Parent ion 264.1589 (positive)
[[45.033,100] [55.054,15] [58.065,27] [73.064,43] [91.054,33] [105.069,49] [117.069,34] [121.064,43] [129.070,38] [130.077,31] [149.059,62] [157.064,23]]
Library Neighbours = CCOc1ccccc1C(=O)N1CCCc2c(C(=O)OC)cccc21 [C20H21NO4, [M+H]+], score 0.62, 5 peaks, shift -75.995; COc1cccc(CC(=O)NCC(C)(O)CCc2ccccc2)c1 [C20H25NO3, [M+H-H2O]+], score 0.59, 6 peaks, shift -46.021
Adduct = [M+H]+
Formula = C15H21NO3
Smiles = C1CNC(c2ccc(C(=O)OC)cc2)CC1OCC
Instrument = Orbitrap ID-X
Collision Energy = NCE 60%
